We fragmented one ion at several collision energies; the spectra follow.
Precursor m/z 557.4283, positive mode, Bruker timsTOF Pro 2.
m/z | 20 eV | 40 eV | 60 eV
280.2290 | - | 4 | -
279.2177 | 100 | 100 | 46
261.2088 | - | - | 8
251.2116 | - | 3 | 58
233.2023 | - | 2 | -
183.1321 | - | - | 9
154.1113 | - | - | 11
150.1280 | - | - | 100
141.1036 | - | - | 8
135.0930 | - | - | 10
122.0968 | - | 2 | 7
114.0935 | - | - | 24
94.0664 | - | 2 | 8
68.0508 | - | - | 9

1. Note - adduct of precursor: [2M+H]+
2. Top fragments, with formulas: 279.2177 C15H27N4O+; 135.0930 C8H11N2+; 114.0935 C6H12NO+
3. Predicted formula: C15H26N4O
4. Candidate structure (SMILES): CC1(C)CCC(n2cc(CN3CCC(O)CC3)nn2)C1
